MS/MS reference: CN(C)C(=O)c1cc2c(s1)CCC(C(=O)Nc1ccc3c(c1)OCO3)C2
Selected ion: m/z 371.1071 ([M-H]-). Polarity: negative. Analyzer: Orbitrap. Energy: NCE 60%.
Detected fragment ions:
abundant [over 30%]:
134.024	107.037	108.045	135.027
less abundant [5 to 30%]:
208.079	136.040	163.021	118.029	106.029	160.040	206.064	78.034
